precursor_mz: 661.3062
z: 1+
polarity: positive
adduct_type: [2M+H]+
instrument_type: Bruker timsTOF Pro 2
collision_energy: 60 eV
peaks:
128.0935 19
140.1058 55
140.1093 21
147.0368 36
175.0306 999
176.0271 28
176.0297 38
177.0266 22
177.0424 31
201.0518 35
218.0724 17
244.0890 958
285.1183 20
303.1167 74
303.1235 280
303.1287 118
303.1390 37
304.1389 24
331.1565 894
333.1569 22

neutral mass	330.1492
formula	C17H19FN4O2
groups	amide; tertiary amine; benzene ring; morpholine; pyrrolidine; aryl fluoride
smiles	C1COCCN1C1CCN(C(=O)c2cc3nccnc3cc2F)C1
